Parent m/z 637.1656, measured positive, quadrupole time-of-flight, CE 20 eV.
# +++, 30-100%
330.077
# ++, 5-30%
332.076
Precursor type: [2M+Na]+
What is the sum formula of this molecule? C15H17NO4S
Which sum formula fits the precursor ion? C30H34N2NaO8S2+
